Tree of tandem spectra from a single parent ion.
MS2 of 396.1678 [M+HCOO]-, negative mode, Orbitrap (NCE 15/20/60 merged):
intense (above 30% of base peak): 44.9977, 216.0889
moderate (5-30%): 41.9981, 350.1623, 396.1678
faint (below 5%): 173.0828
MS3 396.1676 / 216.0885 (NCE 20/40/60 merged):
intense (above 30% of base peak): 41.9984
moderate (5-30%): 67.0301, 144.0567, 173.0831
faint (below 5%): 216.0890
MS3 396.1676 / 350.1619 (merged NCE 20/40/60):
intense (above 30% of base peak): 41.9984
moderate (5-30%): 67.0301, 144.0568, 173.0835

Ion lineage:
C20H22N5O4-, minus C10H12O3 gives C10H10N5O-
C20H22N5O4-, minus CH2O2 gives C19H20N5O2-
1. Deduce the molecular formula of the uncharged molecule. C19H21N5O2
2. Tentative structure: COc1cccc(CCNC(=O)NCc2ccc(-n3ccnc3)nc2)c1
